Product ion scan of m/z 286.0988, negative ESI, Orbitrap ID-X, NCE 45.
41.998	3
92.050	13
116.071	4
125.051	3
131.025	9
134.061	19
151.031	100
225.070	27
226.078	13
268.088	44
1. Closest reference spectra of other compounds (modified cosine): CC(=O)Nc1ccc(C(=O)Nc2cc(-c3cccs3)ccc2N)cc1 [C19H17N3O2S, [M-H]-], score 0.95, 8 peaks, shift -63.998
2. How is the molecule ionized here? [M-H]-
3. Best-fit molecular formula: C15H14FN3O2
4. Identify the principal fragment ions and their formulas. 268.088 C15H11FN3O-; 225.070 C13H8FN3-; 134.061 C8H8NO-
5. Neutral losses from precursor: H2O (water) to 268.088
6. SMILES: CC(=O)Nc1ccc(C(=O)Nc2ccc(F)cc2N)cc1
